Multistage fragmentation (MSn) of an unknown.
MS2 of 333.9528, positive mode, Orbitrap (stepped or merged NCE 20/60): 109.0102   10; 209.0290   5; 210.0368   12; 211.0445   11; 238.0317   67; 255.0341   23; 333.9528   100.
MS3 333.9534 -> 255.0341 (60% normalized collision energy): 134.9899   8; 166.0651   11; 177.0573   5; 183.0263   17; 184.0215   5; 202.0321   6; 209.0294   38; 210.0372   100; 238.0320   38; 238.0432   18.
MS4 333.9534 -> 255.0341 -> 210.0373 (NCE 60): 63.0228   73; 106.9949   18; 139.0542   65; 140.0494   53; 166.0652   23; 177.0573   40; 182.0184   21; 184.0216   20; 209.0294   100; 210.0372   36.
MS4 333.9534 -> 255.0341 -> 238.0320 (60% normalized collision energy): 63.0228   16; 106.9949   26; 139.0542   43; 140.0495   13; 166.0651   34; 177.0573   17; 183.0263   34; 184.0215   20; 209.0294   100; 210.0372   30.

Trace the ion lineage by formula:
C14H9BrNO2S+ -(Br)-> C14H9NO2S+ -(CHO2)-> C13H8NS+
C14H9BrNO2S+ -(Br)-> C14H9NO2S+ -(HO)-> C14H8NOS+
1. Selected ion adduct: [M+H]+
2. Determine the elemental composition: C14H8BrNO2S
3. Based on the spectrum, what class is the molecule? Benzothiazoles
4. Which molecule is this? 2-(2-bromophenyl)-1,3-benzothiazole-6-carboxylic acid
5. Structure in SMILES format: O=C(O)c1ccc2nc(-c3ccccc3Br)sc2c1
